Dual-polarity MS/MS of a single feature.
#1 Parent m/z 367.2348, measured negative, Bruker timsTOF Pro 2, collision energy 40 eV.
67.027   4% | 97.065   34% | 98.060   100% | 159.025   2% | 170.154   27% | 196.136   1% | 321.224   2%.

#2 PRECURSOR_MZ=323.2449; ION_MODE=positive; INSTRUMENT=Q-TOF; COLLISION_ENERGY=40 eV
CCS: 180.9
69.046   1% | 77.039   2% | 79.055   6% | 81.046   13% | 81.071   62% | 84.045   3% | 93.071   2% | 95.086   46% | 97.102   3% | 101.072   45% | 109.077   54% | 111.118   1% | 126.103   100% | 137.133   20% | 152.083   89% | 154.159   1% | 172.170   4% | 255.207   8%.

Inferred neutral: 322.2366 from 367.2348 as [M+HCOO]-, 322.2376 from 323.2449 as [M+H]+
FORMULA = C17H30N4O2
FRAGMENTS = from the [M+H]+ precursor, 152.083 C7H10N3O+; 126.103 C6H12N3+; 109.077 C6H9N2+; 95.086 C7H11+; 81.071 C6H9+
SMILES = CC(Cn1cccn1)NC(=O)NC(C(C)C)C1(CO)CCCC1
